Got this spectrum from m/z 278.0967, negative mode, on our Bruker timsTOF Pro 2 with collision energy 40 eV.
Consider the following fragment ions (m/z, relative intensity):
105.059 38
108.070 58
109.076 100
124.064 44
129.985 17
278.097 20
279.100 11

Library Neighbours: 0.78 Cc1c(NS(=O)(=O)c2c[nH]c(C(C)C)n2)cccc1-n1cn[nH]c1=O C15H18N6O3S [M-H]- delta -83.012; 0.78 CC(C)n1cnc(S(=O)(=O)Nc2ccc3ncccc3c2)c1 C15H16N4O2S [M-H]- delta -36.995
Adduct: [M-H]-
Neutral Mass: 279.1041
Formula: C13H17N3O2S
Smiles: CCCn1cnc(S(=O)(=O)Nc2cccc(C)c2)c1
